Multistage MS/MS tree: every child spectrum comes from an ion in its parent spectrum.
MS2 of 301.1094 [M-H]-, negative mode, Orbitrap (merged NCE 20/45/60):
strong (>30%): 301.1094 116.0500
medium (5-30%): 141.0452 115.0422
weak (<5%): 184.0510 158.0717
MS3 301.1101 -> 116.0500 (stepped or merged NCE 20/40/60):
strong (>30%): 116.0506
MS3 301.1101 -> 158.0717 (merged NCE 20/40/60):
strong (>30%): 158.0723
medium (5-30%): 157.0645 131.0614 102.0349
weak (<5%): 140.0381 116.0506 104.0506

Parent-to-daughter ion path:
C18H13N4O- -(C10H7N3O)-> C8H6N-
C18H13N4O- -(C9H5NO)-> C9H8N3-
What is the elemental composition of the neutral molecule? C18H14N4O. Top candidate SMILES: O=C(Nc1cn[nH]c1-c1ccccc1)c1ccc2[nH]ccc2c1.
